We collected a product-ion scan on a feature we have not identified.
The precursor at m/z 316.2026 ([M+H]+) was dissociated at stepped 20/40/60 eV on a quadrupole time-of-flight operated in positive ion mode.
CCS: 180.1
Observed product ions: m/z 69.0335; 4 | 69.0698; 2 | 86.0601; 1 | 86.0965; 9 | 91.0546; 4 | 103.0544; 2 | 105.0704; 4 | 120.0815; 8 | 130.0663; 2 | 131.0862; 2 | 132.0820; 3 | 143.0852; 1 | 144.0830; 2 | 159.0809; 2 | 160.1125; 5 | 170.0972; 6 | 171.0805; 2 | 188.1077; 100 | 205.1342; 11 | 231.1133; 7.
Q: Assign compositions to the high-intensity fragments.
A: 231.1133 C13H15N2O2+; 205.1342 C12H17N2O+; 188.1077 C12H14NO+; 170.0972 C12H12N+; 160.1125 C11H14N+; 120.0815 C8H10N+; 91.0546 C7H7+; 86.0965 C5H12N+
Q: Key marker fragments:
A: 91.0546 = benzyl/tropylium
Q: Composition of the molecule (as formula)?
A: C18H25N3O2
Q: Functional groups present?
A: lactam, urea, benzene ring
Q: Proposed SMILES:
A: O=C(NCC1CCC1)NC(CN1CCCC1=O)c1ccccc1
